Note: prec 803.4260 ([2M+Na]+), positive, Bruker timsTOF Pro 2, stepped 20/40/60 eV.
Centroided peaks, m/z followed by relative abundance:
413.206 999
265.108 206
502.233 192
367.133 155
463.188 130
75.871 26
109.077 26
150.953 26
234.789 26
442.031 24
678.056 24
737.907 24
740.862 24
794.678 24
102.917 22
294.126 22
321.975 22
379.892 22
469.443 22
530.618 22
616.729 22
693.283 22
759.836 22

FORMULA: C22H26N6O
SMILES: CC(C)(C)c1cc(NC(=O)N(Cc2ccncc2)C2CC2)n(-c2ccccn2)n1
NAME: 3-[3-tert-butyl-1-(pyridin-2-yl)-1H-pyrazol-5-yl]-1-cyclopropyl-1-[(pyridin-4-yl)methyl]urea
